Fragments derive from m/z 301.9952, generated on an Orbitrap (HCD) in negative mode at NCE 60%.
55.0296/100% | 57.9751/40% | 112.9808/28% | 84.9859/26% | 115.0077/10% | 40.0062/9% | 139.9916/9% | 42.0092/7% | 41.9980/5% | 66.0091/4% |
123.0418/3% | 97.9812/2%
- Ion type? [M-H]-
- Elemental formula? C7H9N7OS3
- Neutral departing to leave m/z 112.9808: C4H7N5S2
- Which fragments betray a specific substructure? 41.9980 = cyanate
- Identify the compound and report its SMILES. CSc1nnc(NC(=O)CSc2nnnn2C)s1
